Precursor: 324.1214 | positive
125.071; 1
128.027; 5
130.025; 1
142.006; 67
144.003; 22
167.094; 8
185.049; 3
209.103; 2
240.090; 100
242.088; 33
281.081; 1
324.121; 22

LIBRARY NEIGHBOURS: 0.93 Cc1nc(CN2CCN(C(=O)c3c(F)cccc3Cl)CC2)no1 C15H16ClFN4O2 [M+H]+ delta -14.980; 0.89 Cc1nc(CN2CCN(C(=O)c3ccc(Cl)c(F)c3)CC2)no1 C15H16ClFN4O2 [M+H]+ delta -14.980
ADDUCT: [M+H]+
NEUTRAL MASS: 323.1149
CANDIDATE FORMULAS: C20H18FNS (-0.9 ppm), C14H18ClN5O2 (-2.4 ppm), C11H18FN3O7 (+3.9 ppm), C9H20F3N3O4S (+4.5 ppm), C20H15F2NO (+6.0 ppm); 53 CHNOPSFCl formulas within 10 ppm
FORMULA: C14H18ClN5O2
GROUPS: amide, tertiary amine, piperazine, aryl chloride
SMILES: Cc1nc(CN2CCN(C(=O)c3cc(Cl)cn3C)CC2)no1
INSTRUMENT: Bruker timsTOF Pro 2
COLLISION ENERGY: 20 eV
CCS: 180.7
